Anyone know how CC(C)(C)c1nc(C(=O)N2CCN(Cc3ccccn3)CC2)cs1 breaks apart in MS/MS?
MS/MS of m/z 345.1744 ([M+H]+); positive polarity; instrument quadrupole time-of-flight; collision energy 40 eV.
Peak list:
[92.0499, 5] <C6H6N+>; [111.9858, 2] <C4H2NOS+>; [134.0838, 2] <C8H10N2+>; [135.0923, 12] <C8H11N2+>; [167.0643, 20] <C8H11N2S+>; [168.0484, 100] <C8H10NOS+>; [170.0456, 6] <C10H6N2O+>; [211.0903, 70] <C10H15N2OS+>; [213.0872, 4]; [222.0817, 2] <C11H14N2OS+>; [237.1059, 22] <C12H17N2OS+>; [302.1322, 9] <C16H20N3OS+>; [327.1640, 10] <C18H23N4S+>; [345.1745, 3] <C18H25N4OS+>
CCS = 189.7
